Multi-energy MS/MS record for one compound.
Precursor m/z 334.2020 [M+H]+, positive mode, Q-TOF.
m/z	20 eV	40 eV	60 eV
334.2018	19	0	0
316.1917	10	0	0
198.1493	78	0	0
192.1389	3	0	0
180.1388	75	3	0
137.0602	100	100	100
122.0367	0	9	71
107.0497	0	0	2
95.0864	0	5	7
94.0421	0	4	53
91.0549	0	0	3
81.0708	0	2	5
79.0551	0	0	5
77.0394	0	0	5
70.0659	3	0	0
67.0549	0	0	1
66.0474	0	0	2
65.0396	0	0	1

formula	C19H27NO4
name	N-cyclopropyl-N-[(4-hydroxy-3-methoxyphenyl)methyl]-2-[(1S,2R)-2-hydroxycyclohexyl]acetamide
smiles	COc1cc(CN(C(=O)CC2CCCCC2O)C2CC2)ccc1O
